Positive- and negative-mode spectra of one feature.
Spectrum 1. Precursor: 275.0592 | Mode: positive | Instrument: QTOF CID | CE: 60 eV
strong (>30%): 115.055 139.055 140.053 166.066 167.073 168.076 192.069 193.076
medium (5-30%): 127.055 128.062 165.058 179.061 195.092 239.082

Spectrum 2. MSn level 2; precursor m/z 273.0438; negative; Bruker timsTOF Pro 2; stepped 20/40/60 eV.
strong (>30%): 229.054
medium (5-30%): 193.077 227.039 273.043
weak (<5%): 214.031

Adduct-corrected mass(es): 274.0519 from 275.0592 as [M+H]+, 274.0511 from 273.0438 as [M-H]-.
Best-fit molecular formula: C14H11ClN2O2. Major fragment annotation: from the [M+H]+ precursor, 239.082 C14H11N2O2+, 195.092 C13H11N2+, 193.076 C13H9N2+, 192.069 C13H8N2+, 115.055 C9H7+. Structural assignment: CC(=Cc1ccc(C(=O)O)cc1Cl)c1cnccn1.
